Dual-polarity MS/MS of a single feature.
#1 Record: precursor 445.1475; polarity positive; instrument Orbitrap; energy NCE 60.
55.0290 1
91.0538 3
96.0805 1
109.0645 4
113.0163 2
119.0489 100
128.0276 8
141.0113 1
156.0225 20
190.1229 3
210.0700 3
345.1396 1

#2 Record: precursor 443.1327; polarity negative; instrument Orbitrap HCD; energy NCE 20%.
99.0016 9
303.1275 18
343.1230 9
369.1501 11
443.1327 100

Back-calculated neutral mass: 444.1402 from 445.1475 as [M+H]+; 444.1400 from 443.1327 as [M-H]-.
{"formula": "C20H24N6O2S2", "fragments": "from the [M+H]+ precursor, 210.0700 C9H12N3OS+, 156.0225 C5H6N3OS+, 128.0276 C4H6N3S+, 119.0489 C8H7O+, 91.0538 C7H7+", "smiles": "c1(C(=O)NC(c2nnc(SCC(=O)Nc3nccs3)n2C)C(C)C)cccc(C)c1"}
